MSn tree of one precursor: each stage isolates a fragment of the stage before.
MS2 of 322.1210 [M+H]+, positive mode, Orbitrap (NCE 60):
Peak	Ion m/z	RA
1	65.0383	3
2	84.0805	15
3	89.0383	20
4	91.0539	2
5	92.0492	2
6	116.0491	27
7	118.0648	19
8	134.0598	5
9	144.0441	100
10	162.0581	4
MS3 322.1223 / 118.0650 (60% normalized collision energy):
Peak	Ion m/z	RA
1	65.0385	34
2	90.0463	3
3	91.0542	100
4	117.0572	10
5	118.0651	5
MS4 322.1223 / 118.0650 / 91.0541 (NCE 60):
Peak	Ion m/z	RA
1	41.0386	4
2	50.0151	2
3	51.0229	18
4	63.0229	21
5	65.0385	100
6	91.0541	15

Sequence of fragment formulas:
C15H20N3O3S+, minus C7H12N2O3S gives C8H8N+, minus CHN gives C7H7+
FORMULA	C15H19N3O3S
SMILES	CS(=O)(=O)N1CCCC(NC(=O)c2cc3ccccc3[nH]2)C1
NAME	N-(1-methanesulfonylpiperidin-3-yl)-1H-indole-2-carboxamide
